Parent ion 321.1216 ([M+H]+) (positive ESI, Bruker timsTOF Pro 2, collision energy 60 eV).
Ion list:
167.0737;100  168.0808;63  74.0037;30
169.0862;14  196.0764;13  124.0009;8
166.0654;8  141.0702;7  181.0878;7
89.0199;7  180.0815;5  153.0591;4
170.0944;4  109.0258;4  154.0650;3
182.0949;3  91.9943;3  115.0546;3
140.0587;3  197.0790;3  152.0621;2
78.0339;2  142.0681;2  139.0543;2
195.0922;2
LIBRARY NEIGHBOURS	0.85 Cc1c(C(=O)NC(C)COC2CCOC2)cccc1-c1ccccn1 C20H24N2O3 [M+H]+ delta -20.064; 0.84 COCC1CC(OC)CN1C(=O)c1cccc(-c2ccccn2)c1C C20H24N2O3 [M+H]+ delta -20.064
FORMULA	C17H15F3N2O
RDBE	10
GROUPS	amide; benzene ring; pyridine; trifluoromethyl
SMILES	Cc1c(C(=O)N2CCC2C(F)(F)F)cccc1-c1ccccn1
NAME	2-{2-methyl-3-[2-(trifluoromethyl)azetidine-1-carbonyl]phenyl}pyridine
